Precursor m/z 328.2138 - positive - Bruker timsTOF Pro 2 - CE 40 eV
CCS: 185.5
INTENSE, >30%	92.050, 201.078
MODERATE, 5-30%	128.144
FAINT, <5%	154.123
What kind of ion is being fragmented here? [M+H]+
Write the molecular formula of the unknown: C18H25N5O
Assigned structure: CC(C)CC1CCN(C(=O)Nc2ccnn2Cc2ccccn2)C1
Exam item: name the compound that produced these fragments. 3-(2-methylpropyl)-N-{1-[(pyridin-2-yl)methyl]-1H-pyrazol-5-yl}pyrrolidine-1-carboxamide
